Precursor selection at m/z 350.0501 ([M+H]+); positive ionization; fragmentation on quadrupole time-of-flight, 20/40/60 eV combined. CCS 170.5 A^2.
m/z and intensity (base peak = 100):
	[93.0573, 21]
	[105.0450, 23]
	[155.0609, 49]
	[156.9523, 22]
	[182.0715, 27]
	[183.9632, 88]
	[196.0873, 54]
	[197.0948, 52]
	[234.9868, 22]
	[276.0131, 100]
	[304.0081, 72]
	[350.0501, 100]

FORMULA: C15H16BrN3O2
NAME: ethyl 3-bromo-6-{methyl[(pyridin-4-yl)methyl]amino}pyridine-2-carboxylate
SMILES: CCOC(=O)c1nc(N(C)Cc2ccncc2)ccc1Br
